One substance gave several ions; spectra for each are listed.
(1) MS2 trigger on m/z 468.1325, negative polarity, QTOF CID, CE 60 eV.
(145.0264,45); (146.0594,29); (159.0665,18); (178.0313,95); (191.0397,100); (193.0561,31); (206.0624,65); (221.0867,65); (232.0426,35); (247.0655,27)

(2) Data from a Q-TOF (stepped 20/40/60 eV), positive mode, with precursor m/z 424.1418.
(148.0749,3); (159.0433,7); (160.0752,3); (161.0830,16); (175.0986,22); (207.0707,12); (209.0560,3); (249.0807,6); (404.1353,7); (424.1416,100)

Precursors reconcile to 423.1343 from 468.1325 as [M+HCOO]-; 423.1345 from 424.1418 as [M+H]+.
Formula: C19H20F3N5OS
Fragments: from the [M+HCOO]- precursor, 247.0655 C11H11N4OS-; 221.0867 C10H13N4S-; 191.0397 C8H7N4S-; 146.0594 C9H8NO-; 145.0264 C7H4F3-
Smiles: CSc1nc2nc(C)c(CCC(=O)NCc3cccc(C(F)(F)F)c3)c(C)n2n1
